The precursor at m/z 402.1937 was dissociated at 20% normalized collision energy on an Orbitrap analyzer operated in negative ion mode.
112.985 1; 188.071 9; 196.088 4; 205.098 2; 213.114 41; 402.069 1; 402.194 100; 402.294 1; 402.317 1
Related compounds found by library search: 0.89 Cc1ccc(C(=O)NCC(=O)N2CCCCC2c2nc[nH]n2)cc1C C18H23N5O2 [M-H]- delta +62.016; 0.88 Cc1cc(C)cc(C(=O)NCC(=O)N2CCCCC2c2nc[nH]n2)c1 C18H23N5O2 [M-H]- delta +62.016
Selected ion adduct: [M-H]-
Possible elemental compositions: C15H27ClFN9O (-0.3 ppm), C23H25N5O2 (+0.4 ppm), C12H30FN7O5S (-0.8 ppm); 42 CHNOPSFCl formulas within 5 ppm
Provide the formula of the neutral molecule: C23H25N5O2
Identify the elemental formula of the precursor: C23H24N5O2-
For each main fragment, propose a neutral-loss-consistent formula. 213.114 C12H13N4-; 196.088 C12H10N3-; 188.071 C11H10NO2-
Any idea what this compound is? 3,5-dimethyl-N-{2-oxo-2-[2-(3-phenyl-1H-1,2,4-triazol-5-yl)pyrrolidin-1-yl]ethyl}benzamide
Can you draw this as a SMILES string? Cc1cc(C)cc(C(=O)NCC(=O)N2CCCC2c2nc(-c3ccccc3)n[nH]2)c1
